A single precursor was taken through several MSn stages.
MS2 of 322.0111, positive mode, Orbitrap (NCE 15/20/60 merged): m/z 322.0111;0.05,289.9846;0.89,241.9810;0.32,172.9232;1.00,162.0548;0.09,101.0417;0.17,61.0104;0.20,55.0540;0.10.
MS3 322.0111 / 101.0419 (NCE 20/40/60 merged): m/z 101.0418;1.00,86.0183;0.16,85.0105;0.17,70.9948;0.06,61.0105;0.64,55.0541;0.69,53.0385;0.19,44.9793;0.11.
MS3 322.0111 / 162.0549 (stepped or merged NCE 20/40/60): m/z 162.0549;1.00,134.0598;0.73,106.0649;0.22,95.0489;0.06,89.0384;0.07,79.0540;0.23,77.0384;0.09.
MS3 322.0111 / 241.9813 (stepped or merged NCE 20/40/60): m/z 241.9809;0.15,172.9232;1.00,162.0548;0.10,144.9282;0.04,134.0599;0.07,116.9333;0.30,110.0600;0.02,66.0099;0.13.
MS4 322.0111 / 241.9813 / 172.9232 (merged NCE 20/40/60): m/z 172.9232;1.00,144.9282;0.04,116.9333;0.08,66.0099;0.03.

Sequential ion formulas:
C11H17BrNO3S+, minus C6H8BrNO3 gives C5H9S+
C11H17BrNO3S+, minus C2H9BrOS gives C9H8NO2+
C11H17BrNO3S+, minus C2H8OS gives C9H9BrNO2+, minus C4H7N gives C5H2BrO2+
ADDUCT	[M+H]+
FORMULA	C11H16BrNO3S
SMILES	COC(CCSC)CNC(=O)c1ccc(Br)o1
